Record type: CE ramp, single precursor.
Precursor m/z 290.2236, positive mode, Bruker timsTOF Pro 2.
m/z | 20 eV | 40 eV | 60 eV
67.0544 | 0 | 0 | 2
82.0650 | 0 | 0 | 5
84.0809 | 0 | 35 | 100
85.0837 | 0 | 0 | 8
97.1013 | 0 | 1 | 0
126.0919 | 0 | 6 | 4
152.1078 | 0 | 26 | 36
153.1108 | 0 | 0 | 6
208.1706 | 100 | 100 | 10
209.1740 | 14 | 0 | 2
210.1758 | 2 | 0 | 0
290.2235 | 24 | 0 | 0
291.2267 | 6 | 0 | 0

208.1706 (C13H22NO+) is most intense at low collision energy but is overtaken by 84.0809 (C5H10N+) at high collision energy.
{"adduct": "[M+H]+", "fragments": "208.1706 C13H22NO+, 152.1078 C9H14NO+, 84.0809 C5H10N+", "formula": "C17H27N3O", "smiles": "CC1(C)CC(CC(=O)N2CCCC2Cn2ccnc2C)C1"}
